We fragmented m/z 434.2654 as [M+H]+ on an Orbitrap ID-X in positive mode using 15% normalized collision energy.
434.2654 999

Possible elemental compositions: C19H31F4N7 (+1.0 ppm), C16H32F5N7O (-1.7 ppm), C24H31N7O (-2.0 ppm), C21H40NO6P (-2.8 ppm), C17H37F2N3O7 (-4.2 ppm); 33 CHNOPSFCl formulas within 5 ppm. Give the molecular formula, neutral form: C24H31N7O. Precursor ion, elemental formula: C24H32N7O+.
